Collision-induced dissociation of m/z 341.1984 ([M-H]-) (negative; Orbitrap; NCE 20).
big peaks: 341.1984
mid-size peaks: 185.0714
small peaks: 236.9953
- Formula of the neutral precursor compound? C19H26N4O2
- Elemental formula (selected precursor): C19H25N4O2-
- Top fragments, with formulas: 185.0714 C11H9N2O-
- Fragment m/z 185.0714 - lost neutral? C8H16N2O
- Functional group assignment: amide, urea, benzene ring, indole, piperidine
- Elucidated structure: CC(=O)N(C)C1CCN(C(=O)NCCc2cccc3[nH]ccc23)CC1
